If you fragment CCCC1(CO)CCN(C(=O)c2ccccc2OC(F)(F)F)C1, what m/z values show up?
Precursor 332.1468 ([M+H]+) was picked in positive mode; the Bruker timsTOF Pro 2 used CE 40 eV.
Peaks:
abundant: 189.0164 [C8H4F3O2+] 123.0247. less abundant: 95.0299. low abundance: 198.0368.
